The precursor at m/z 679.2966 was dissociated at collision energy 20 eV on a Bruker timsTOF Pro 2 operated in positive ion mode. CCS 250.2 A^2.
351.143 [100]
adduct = [2M+Na]+
neutral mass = 328.1535
formula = C17H20N4O3
fragments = 351.143 C17H20N4NaO3+
